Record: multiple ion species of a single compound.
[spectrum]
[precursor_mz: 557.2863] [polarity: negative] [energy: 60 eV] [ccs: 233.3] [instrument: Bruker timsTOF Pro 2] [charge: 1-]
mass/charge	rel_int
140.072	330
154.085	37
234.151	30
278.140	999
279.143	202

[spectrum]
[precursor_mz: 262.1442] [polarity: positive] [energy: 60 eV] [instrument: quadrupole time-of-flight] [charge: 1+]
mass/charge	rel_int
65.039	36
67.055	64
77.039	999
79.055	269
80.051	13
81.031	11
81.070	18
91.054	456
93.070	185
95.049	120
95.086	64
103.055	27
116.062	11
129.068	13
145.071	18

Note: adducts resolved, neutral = 279.1468 from 557.2863 as [2M-H]-, 279.1475 from 262.1442 as [M+H-H2O]+.
Q: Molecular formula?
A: C15H21NO4
Q: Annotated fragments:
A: from the [M+H-H2O]+ precursor, 95.049 C6H7O+; 93.070 C7H9+; 91.054 C7H7+; 79.055 C6H7+; 77.039 C6H5+
Q: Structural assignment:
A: O=C(NC1CC2CC2(C(=O)O)C1)C1CC2CCC(C1)O2
